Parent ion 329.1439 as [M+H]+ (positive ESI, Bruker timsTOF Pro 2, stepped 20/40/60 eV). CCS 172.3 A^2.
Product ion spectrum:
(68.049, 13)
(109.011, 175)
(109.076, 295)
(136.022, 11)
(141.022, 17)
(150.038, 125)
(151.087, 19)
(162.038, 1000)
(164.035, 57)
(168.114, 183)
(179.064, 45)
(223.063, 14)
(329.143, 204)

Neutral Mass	328.1358
Precursor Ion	C17H21N4OS+
Fragments	179.064 C9H11N2S+; 168.114 C8H14N3O+; 162.038 C9H8NS+; 150.038 C8H8NS+; 109.076 C6H9N2+
Formula	C17H20N4OS
Rdbe	10
Groups	amide; benzene ring; pyrazole; thiazole
Smiles	Cc1nn(C)cc1CCC(=O)NCCc1nc2ccccc2s1
